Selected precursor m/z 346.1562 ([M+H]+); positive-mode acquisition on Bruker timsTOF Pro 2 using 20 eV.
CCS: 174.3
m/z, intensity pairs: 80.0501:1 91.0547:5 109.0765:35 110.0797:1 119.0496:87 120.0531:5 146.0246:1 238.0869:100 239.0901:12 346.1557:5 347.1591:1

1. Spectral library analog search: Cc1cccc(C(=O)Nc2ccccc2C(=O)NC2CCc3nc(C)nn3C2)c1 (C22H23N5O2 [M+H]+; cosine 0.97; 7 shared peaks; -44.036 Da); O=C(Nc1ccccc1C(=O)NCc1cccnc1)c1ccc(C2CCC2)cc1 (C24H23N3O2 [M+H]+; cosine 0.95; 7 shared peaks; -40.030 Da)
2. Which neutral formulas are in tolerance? C21H19N3O2 (+3.5 ppm), C11H23N9S2 (-8.3 ppm), C15H30Cl2FNS (+8.5 ppm), C13H26F3N3S2 (-9.0 ppm), C15H24FN3O3S (-9.6 ppm); 58 CHNOPSFCl formulas within 10 ppm
3. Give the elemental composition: C21H19N3O2
4. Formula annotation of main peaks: 238.0869 C15H12NO2+, 119.0496 C8H7O+, 109.0765 C6H9N2+
5. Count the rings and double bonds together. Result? 14
6. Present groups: amide; benzene ring; pyridine
7. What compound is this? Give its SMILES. Cc1ccccc1C(=O)Nc1ccccc1C(=O)NCc1cccnc1
